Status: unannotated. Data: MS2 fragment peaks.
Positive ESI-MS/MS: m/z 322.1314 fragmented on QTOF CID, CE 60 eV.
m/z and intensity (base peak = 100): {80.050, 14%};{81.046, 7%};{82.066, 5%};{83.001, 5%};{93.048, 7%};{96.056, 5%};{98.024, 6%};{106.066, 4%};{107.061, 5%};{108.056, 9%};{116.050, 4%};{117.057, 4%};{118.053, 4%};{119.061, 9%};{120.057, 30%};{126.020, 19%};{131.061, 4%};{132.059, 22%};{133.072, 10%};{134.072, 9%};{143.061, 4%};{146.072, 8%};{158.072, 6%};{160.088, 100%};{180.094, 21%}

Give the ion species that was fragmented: [M+H]+
Elemental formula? C14H16FN5O3
Proposed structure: COc1cc(C(=O)NCC2CC(F)CN2c2cccnn2)on1
